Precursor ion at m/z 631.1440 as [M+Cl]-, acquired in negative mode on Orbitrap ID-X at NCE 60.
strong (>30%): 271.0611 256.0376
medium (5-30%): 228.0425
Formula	C27H32O15
Np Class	Polyketides / Xanthones
Smiles	COc1cc(OC2OC(COC3OC(CO)C(O)C(O)C3O)C(O)C(O)C2O)c2c(c1)cc(O)c1c(=O)cc(C)oc12
Name	Isorubrofusarin-6-O-|A-gentiobioside
Main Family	Fabaceae
